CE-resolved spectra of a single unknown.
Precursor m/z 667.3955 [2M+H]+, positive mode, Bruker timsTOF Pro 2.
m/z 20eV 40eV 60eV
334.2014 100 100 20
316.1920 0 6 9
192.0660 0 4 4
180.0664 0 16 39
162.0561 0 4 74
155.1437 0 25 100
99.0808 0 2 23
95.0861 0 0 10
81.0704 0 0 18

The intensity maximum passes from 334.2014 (C19H28NO4+) at low energy to 155.1437 (C10H19O+) at high energy.
fragments: 334.2014 C19H28NO4+, 180.0664 C9H10NO3+, 162.0561 C9H8NO2+, 155.1437 C10H19O+, 99.0808 C6H11O+, 95.0861 C7H11+, 81.0704 C6H9+
formula: C19H27NO4
smiles: OC(=O)c1cccc(CC(=O)NCC2CCCOC2C(C)(C)C)c1
